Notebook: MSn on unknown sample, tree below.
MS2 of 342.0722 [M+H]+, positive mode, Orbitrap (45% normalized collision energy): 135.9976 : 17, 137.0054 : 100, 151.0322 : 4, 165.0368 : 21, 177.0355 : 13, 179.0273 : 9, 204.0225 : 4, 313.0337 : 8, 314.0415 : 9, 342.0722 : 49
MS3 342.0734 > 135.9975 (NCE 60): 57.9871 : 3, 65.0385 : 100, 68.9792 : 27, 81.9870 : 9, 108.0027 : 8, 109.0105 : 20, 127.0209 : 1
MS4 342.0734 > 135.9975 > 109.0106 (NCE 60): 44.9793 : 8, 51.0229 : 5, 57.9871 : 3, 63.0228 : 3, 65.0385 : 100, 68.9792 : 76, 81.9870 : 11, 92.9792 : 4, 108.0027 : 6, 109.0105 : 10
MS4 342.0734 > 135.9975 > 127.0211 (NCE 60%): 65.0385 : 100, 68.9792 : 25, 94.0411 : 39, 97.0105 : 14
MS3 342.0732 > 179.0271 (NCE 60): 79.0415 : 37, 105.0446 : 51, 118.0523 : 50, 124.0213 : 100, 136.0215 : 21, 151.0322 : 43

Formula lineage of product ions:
C17H16N3OS2+ -(C10H12N3S)-> C7H4OS+
What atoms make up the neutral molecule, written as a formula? C17H15N3OS2. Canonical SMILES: CCSc1ccc(C(=O)Nc2nc(-c3cccnc3)cs2)cc1.
